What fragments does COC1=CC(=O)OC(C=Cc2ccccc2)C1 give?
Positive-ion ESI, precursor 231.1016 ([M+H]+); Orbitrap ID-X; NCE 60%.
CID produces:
91.0539:35[C7H7+] 95.0488:15[C6H7O+] 115.0539:85[C9H7+] 128.0617:52[C10H8+] 129.0696:22[C10H9+] 152.0618:100[C12H8+] 153.0696:47[C12H9+] 169.0646:21[C12H9O+]
